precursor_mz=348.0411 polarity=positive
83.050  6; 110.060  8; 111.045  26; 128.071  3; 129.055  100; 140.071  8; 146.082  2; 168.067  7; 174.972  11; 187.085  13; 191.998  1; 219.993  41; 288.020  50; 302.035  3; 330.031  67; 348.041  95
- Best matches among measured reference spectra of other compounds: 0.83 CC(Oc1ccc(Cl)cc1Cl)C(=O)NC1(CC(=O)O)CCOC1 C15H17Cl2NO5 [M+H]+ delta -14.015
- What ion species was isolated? [M+H]+
- From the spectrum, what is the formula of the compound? C14H15Cl2NO5
- Give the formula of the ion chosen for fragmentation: C14H16Cl2NO5+
- Major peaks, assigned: 330.031 C14H14Cl2NO4+, 288.020 C12H12Cl2NO3+, 129.055 C6H9O3+
- What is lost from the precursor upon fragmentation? H2O (water) to 330.031; C2H4O2 (acetic acid) to 288.020
- IHD? 7
- Top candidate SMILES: C(=O)(O)CC1(NC(=O)COc2ccc(Cl)cc2Cl)CCOC1
- Instrument: Bruker timsTOF Pro 2
- Energy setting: 20 eV
